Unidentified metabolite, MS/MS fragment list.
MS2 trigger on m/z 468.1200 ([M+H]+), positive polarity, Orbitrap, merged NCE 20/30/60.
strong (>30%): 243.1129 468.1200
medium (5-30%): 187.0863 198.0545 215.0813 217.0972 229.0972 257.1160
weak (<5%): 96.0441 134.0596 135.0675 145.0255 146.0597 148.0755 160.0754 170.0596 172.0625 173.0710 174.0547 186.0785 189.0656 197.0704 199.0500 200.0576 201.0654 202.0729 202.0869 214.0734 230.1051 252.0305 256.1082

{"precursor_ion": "C21H21F3N3O4S+", "formula": "C21H20F3N3O4S", "groups": "sulfonamide, benzene ring, trifluoromethyl", "smiles": "CCOc1ccc(-c2ccc(=O)n(CCNS(=O)(=O)c3ccccc3C(F)(F)F)n2)cc1"}
